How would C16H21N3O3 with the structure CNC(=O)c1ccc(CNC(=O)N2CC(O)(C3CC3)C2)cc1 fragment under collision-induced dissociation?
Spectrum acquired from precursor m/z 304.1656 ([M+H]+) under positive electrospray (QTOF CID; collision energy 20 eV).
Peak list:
+++ (over 30%)	96.081 [C6H10N+]	148.076 [C9H10NO+]
++ (5 to 30%)	79.054 [C6H7+]	81.057 [C5H7N+]	114.091 [C6H12NO+]	120.081 [C8H10N+]	191.082 [C10H11N2O2+]	286.155 [C16H20N3O2+]	304.166 [C16H22N3O3+]
+ (up to 5%)	77.039 [C6H5+]	80.049 [C5H6N+]	94.065 [C6H8N+]
